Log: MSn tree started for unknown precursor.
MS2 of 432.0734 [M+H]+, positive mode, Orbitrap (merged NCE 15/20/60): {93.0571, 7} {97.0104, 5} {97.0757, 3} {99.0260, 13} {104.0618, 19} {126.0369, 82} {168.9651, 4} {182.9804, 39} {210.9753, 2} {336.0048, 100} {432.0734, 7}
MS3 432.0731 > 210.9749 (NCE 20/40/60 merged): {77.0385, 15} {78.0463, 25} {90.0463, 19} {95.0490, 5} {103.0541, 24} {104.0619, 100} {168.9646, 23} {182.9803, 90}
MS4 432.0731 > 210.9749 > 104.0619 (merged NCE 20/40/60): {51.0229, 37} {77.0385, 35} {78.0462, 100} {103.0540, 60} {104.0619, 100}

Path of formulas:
C20H23BrN3OS+ -(C11H15N3S)-> C9H8BrO+ -(CBrO)-> C8H8+
FORMULA: C20H22BrN3OS
SMILES: Cc1cc(C)n(C(CNC(=O)CCc2ccccc2Br)c2cccs2)n1
